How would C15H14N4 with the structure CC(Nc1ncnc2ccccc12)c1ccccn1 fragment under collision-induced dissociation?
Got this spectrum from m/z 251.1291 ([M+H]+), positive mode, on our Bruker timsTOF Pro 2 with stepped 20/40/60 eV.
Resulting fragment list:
over 30%:
251.1296 [C15H15N4+] 146.0720 [C8H8N3+] 106.0658 [C7H8N+]
5 to 30%:
129.0455 [C8H5N2+] 78.0346 [C5H4N+] 102.0344 [C7H4N+]
Collision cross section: 155.8
